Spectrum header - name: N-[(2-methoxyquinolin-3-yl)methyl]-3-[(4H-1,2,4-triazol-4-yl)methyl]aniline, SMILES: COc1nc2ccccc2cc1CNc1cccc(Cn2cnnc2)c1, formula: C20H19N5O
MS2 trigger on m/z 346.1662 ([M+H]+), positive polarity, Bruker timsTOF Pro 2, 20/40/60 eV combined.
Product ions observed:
91.055 = 54
115.055 = 51
118.066 = 58
120.081 = 58
130.066 = 202
142.066 = 128
158.061 = 531
172.076 = 52
217.089 = 63
243.092 = 105
244.100 = 145
245.108 = 999
277.134 = 309
